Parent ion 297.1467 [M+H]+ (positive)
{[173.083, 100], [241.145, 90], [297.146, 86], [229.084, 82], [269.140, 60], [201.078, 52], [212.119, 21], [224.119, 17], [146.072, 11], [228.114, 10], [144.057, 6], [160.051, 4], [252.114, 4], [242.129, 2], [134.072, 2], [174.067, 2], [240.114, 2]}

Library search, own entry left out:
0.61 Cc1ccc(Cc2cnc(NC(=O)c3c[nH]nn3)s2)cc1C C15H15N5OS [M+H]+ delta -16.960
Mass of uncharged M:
296.1386
What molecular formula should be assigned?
C15H16N6O
Putative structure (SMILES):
O=C(Nc1nc2ccccc2n1C1CCCC1)c1c[nH]nn1
Instrument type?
Bruker timsTOF Pro 2
Which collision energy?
20 eV
CCS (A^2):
169.3
